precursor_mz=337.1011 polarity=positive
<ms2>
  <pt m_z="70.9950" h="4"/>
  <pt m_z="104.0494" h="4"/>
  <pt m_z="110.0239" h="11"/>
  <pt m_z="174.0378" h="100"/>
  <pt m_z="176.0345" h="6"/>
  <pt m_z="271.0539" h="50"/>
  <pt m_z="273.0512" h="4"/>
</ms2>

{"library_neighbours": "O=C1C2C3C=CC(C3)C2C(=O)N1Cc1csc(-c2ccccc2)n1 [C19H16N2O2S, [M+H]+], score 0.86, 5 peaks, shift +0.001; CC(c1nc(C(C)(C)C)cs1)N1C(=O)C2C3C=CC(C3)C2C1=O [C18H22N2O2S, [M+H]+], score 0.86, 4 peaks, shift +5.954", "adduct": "[M+H-H2O]+", "neutral_mass": "354.1038", "formula": "C19H18N2O3S", "groups": "carboxylic acid, amide, benzene ring, thiazole", "smiles": "O=C(O)C1C2C=CC(C2)C1C(=O)NCc1csc(-c2ccccc2)n1", "instrument": "Bruker timsTOF Pro 2", "collision_energy": "40 eV", "ccs": "174.7"}
